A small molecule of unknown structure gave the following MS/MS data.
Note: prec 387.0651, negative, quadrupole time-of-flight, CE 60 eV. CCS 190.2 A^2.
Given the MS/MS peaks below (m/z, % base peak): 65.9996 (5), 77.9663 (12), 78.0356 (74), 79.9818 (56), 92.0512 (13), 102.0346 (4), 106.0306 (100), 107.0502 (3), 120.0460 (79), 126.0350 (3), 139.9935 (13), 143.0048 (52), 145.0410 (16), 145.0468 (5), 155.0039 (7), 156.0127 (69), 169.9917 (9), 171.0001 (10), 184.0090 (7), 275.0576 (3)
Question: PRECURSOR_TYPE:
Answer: [M-H]-
Question: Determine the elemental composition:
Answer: C18H16N2O6S
Question: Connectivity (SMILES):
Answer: COc1ccc(S(N)(=O)=O)cc1C(=O)OCc1ncc(-c2ccccc2)o1
Question: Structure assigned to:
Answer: (5-phenyl-1,3-oxazol-2-yl)methyl 2-methoxy-5-sulfamoylbenzoate
